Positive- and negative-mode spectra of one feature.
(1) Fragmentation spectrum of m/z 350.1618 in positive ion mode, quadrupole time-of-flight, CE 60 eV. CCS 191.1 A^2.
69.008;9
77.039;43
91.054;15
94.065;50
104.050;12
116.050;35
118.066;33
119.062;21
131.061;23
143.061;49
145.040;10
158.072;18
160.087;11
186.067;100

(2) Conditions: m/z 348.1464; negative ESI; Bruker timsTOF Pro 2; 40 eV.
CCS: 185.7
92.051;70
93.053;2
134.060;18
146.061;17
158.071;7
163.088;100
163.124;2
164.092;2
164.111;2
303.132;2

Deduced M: 349.1545 from 350.1618 as [M+H]+; 349.1537 from 348.1464 as [M-H]-.
Q: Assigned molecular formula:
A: C19H19N5O2
Q: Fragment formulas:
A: from the [M-H]- precursor, 163.088 C9H11N2O-, 158.071 C9H8N3-, 146.061 C9H8NO-, 134.060 C8H8NO-, 92.051 C6H6N-
Q: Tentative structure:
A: C(CC(=O)Nc1ccccc1)NC(=O)Nc1ccn(-c2ccccc2)n1
